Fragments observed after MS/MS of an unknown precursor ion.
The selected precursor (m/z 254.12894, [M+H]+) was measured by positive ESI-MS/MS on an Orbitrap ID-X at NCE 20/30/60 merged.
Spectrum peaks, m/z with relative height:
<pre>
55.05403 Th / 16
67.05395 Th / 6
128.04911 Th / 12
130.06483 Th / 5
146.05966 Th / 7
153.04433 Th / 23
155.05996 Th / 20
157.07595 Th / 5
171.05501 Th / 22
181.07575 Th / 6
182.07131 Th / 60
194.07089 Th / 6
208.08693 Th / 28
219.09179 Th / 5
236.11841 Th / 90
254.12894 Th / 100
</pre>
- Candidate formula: C15H15N3O
- Which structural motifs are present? alcohol, aniline nitrogen, nitrile, benzene ring, pyridine, piperidine
- Predicted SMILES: N#Cc1cc2ccccc2nc1N1CCC(O)CC1
